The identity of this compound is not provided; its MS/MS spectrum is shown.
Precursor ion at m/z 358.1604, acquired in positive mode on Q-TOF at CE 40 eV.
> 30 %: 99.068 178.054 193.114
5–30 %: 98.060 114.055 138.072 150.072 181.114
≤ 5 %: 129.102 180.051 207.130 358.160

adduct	[M+H]+
formula	C16H24FN3O3S
smiles	CC(C(=O)NCCN1CCN(c2ccc(F)cc2)CC1)S(C)(=O)=O
